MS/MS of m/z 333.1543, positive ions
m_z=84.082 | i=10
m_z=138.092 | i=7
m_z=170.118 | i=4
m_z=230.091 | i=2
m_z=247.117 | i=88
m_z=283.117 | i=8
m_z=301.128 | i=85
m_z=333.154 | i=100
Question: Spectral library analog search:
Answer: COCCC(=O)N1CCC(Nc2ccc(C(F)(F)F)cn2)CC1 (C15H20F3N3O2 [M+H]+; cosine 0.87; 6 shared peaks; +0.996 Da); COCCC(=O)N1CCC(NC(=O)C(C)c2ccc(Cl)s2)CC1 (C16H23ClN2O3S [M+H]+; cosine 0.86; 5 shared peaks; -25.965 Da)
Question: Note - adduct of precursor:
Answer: [M+H]+
Question: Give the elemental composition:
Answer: C14H19F3N4O2
Question: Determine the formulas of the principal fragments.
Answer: 301.128 C13H16F3N4O+, 247.117 C10H14F3N4+, 84.082 C5H10N+
Question: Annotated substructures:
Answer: amide, methoxy, piperidine, trifluoromethyl
Question: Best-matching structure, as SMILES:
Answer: COCCC(=O)N1CCC(Nc2ccc(C(F)(F)F)nn2)CC1
Question: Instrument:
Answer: Bruker timsTOF Pro 2
Question: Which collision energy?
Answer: 20 eV
